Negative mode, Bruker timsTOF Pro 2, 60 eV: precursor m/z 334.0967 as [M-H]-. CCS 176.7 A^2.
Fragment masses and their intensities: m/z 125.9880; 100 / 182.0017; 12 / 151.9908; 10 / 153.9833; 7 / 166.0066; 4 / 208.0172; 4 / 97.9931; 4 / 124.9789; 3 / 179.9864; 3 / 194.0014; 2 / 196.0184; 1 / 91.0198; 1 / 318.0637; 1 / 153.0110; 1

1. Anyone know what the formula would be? C16H18ClN3O3
2. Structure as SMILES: Cn1cc(C2(C)CN(C(=O)c3ccc(O)c(Cl)c3)CCO2)cn1
3. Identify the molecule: 2-chloro-4-[2-methyl-2-(1-methyl-1H-pyrazol-4-yl)morpholine-4-carbonyl]phenol
